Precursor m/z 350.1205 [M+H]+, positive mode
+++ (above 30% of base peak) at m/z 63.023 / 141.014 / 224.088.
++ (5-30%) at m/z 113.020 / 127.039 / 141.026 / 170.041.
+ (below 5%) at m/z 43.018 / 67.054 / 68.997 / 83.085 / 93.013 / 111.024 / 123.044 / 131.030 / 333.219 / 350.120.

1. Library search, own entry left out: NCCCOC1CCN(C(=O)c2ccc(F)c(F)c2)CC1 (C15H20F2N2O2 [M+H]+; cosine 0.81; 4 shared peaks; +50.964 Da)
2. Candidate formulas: C12H21FN5O2PS (-1.5 ppm), C9H19F3N5O4P (+1.6 ppm), C18H17F2NO4 (+1.9 ppm), C8H18F3N7O3S (-3.4 ppm); 39 CHNOPSFCl formulas within 5 ppm
3. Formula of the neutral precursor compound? C18H17F2NO4
4. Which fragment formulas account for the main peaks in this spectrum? 224.088 C12H12F2NO+, 170.041 C8H6F2NO+, 141.014 C7H3F2O+, 127.039 C6H7O3+, 63.023 C5H3+
5. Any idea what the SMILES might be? Cc1cc(OC2CCN(C(=O)c3c(F)cccc3F)CC2)cc(=O)o1
6. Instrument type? Orbitrap ID-X, MSn scans merged into one pseudo-MS2
7. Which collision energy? stepped or merged NCE 15/20/40/60
